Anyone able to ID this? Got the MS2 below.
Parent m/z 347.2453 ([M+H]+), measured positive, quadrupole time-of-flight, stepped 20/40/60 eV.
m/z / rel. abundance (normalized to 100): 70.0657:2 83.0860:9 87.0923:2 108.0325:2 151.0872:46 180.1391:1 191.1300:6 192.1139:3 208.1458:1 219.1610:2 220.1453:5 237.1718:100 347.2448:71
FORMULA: C19H30N4O2
SMILES: CC(C)Cc1cc(C(=O)NC2CCN(C(=O)C3CCCCC3)C2)[nH]n1
